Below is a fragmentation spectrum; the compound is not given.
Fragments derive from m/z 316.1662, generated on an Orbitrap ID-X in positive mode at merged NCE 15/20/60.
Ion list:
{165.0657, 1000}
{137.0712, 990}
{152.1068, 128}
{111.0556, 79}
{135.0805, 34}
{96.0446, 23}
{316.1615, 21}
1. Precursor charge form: [M+H]+
2. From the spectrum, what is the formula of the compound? C17H21N3O3
3. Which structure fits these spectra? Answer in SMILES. COc1ccccc1CCNC(=O)C(C)n1nc(C)ccc1=O
